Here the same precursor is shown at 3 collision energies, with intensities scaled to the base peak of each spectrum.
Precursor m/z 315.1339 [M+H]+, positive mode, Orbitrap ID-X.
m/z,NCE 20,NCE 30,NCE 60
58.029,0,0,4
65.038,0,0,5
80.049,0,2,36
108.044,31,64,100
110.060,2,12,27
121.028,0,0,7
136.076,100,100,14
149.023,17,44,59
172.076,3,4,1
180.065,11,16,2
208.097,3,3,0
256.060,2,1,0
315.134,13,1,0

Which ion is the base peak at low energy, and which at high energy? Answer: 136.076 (C8H10NO+) and 108.044 (C6H6NO+), respectively.
fragments	180.065 C9H10NO3+; 149.023 C8H5O3+; 136.076 C8H10NO+; 110.060 C6H8NO+; 108.044 C6H6NO+; 80.049 C5H6N+
formula	C17H18N2O4
smiles	CCOc1ncccc1CN(C)C(=O)c1ccc2c(c1)OCO2
name	N-[(2-ETHOXYPYRIDIN-3-YL)METHYL]-N-METHYL-2H-1,3-BENZODIOXOLE-5-CARBOXAMIDE
